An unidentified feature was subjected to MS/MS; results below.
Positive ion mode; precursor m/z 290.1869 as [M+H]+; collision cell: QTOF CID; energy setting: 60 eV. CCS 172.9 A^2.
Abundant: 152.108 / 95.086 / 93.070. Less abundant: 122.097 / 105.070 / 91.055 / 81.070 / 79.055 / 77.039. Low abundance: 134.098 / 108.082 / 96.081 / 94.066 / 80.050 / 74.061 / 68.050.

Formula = C16H23N3O2
Smiles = C1CCCC1c1noc(CN2CC3C4CCC(O4)C3C2)n1
